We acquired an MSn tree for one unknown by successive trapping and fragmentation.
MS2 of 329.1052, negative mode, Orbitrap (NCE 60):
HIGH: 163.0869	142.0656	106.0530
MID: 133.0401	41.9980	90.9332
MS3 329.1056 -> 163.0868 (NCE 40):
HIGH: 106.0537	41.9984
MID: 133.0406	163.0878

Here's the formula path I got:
C18H18ClN2O2- -(C9H7ClO)-> C9H11N2O-
1. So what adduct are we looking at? [M-H]-
2. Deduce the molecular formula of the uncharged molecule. C18H19ClN2O2
3. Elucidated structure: CCC(=O)Nc1ccc(NC(=O)CCc2ccccc2Cl)cc1
4. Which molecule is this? 3-(2-chlorophenyl)-N-[4-(propionylamino)phenyl]propanamide
